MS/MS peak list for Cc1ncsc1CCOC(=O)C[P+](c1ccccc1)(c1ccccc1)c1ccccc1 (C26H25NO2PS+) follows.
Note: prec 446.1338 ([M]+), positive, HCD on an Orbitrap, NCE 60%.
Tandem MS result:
**30-100%** 321.1045, 303.0942, 262.0910, 126.0373
**5-30%** 277.1148, 261.0833, 108.0125, 99.0264
